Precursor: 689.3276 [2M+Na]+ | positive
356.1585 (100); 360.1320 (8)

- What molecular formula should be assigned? C17H23N3O4
- Assign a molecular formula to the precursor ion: C34H46N6NaO8+
- Main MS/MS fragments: 356.1585 C17H23N3NaO4+
- Instrument: Bruker timsTOF Pro 2
- Energy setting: 20/40/60 eV combined
- Collision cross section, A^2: 261.0
